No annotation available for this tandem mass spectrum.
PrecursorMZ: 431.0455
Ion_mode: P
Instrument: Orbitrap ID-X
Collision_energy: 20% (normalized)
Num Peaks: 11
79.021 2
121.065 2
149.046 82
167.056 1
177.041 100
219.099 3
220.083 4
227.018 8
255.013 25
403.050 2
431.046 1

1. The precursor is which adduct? [M+H]+
2. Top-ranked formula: C17H15BrN6O3
3. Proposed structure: O=C1NCCN(C(=O)Cn2ncn3nccc3c2=O)C1c1ccccc1Br
